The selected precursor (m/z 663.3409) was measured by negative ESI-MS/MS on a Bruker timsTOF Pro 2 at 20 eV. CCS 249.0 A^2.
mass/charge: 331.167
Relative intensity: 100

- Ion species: [2M-H]-
- How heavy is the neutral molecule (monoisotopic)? 332.1736
- Neutral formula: C18H24N2O4
- What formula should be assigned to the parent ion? C36H47N4O8-
- Compute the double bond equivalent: 8
